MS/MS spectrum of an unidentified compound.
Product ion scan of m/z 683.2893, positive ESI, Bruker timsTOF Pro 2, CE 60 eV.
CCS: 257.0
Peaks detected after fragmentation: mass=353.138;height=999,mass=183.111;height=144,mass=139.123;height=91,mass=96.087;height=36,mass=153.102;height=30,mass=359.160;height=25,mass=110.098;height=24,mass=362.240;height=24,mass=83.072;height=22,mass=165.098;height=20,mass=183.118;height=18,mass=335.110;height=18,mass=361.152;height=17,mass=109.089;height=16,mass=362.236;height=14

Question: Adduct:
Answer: [2M+Na]+
Question: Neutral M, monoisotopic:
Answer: 330.1492
Question: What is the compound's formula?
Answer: C17H19FN4O2
Question: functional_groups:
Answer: amide, benzene ring, pyrrolidine, pyrazole, aryl fluoride
Question: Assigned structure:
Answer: CNC(=O)C1CCCN1C(=O)c1cnn(-c2ccc(F)cc2)c1C
